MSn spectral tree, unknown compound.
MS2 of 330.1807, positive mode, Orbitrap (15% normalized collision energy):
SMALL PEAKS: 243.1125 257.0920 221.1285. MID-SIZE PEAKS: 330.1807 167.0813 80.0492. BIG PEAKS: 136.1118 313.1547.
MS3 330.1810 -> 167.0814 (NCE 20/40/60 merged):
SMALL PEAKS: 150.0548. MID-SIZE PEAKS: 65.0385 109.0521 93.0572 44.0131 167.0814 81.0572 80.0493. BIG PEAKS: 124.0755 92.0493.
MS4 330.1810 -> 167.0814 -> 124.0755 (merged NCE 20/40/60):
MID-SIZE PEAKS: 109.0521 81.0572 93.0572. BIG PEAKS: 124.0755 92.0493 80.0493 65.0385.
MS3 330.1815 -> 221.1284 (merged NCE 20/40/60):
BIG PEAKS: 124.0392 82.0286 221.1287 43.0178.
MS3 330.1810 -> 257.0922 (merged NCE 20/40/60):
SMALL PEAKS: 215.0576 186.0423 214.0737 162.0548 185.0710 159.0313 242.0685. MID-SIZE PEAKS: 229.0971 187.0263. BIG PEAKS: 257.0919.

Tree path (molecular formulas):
C18H24N3O3+ -(C10H13NO)-> C8H11N2O2+ -(CHNO)-> C7H10NO+
C18H24N3O3+ -(C6H7NO)-> C12H17N2O2+
C18H24N3O3+ -(C4H11N)-> C14H13N2O3+
{"adduct": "[M+H]+", "formula": "C18H23N3O3", "smiles": "COc1ccc(C(N)=O)cc1NC(=O)C(CC(C)C)n1cccc1"}
